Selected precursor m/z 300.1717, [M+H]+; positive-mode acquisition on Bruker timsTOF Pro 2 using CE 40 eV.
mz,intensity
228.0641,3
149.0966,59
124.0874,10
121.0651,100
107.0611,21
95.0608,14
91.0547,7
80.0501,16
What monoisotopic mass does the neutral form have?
299.1634
Which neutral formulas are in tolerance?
C17H21N3O2 (+3.5 ppm), C9H25N5O4S (+5.7 ppm), C12H21F4N3O (+7.8 ppm), C10H18FN9O (+8.7 ppm); 22 CHNOPSFCl formulas within 10 ppm
What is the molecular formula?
C17H21N3O2
Precursor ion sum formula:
C17H22N3O2+
Can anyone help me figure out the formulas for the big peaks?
149.0966 C10H13O+; 121.0651 C8H9O+; 107.0611 C6H7N2+
Name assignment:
2-(4-methoxyphenyl)-1-{1H,4H,5H,6H,7H-pyrazolo[4,3-c]pyridin-5-yl}butan-1-one
Connectivity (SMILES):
C1c2cn[nH]c2CCN1C(=O)C(CC)c1ccc(OC)cc1
